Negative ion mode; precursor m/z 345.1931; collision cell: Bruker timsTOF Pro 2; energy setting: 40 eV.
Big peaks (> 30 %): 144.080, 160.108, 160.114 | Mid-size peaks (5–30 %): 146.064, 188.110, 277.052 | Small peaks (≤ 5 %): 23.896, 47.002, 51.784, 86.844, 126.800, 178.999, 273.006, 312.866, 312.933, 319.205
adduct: [M-H]-
candidate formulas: C16H28F2N4S (+0.3 ppm), C18H26N4O3 (-0.3 ppm), C18H29ClF2N2 (+4.7 ppm); 26 CHNOPSFCl formulas within 10 ppm
formula: C18H26N4O3
smiles: Cc1cc(C)cc(N2CCC(C(=O)NCCNC(=O)N(C)C)C2=O)c1
name: N-{2-[(dimethylcarbamoyl)amino]ethyl}-1-(3,5-dimethylphenyl)-2-oxopyrrolidine-3-carboxamide
